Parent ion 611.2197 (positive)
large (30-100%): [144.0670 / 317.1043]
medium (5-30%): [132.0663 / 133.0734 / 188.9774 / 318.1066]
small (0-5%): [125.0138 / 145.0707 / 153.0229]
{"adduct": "[2M+Na]+", "formula": "C13H18N4O2S", "precursor_ion": "C26H36N8NaO4S2+", "fragments": "317.1043 C13H18N4NaO2S+; 133.0734 C6H10N2Na+", "smiles": "Cc1cccc(N(C)S(=O)(=O)c2cn(C(C)C)cn2)n1", "instrument": "Bruker timsTOF Pro 2", "collision_energy": "60 eV", "ccs": "239.3"}
